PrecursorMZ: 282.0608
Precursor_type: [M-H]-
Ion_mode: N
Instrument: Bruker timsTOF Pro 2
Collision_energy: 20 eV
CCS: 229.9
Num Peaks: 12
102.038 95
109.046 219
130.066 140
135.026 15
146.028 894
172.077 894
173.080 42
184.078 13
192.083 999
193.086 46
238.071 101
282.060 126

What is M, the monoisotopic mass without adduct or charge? 283.0678. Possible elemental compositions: C13H14FNO3S (+0.8 ppm), C9H13N7S2 (+2.4 ppm), C10H13ClF3N3O (-6.5 ppm), C13H11F2NO4 (+8.7 ppm), C9H16ClFN3O2P (+9.9 ppm); 34 CHNOPSFCl formulas within 10 ppm. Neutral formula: C13H14FNO3S. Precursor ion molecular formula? C13H13FNO3S-. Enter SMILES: O=C(Cc1ccccc1F)NC1(C(=O)O)CCSC1.
